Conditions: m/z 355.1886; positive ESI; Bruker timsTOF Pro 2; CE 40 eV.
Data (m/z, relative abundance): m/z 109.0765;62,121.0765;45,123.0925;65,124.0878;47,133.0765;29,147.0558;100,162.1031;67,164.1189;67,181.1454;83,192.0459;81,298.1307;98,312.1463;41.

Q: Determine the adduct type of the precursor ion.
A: [M+H]+
Q: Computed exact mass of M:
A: 354.1804
Q: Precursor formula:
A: C18H23N6O2+
Q: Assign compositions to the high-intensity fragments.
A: 298.1307 C15H16N5O2+, 181.1454 C9H17N4+, 164.1189 C9H14N3+, 162.1031 C9H12N3+, 147.0558 C8H7N2O+, 124.0878 C6H10N3+, 123.0925 C7H11N2+, 109.0765 C6H9N2+
Q: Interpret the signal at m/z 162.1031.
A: C9H12N3+
Q: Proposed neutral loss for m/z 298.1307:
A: C3H7N
Q: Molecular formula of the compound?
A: C18H22N6O2
Q: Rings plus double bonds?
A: 11
Q: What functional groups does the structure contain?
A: amide; tertiary amine; benzene ring; pyrrolidine; imidazole
Q: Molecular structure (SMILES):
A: CN1CC(NC(=O)Cc2ccc3[nH]c(=O)[nH]c3c2)C(c2cncn2C)C1
